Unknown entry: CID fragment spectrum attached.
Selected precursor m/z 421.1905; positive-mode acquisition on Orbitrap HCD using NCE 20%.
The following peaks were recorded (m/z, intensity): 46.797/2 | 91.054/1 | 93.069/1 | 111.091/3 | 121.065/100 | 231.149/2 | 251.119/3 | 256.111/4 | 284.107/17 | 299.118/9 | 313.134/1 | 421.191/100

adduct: [M+H]+
neutral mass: 420.1831
precursor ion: C20H29N4O4S+
formula: C20H28N4O4S
rdbe: 9
groups: amide, methoxy, sulfonamide, benzene ring, piperidine, imidazole
smiles: CC(C)n1cnc(S(=O)(=O)N2CCC(C(=O)NCc3ccccc3OC)CC2)c1
name: N-[(2-METHOXYPHENYL)METHYL]-1-{[1-(PROPAN-2-YL)-1H-IMIDAZOL-4-YL]SULFONYL}PIPERIDINE-4-CARBOXAMIDE
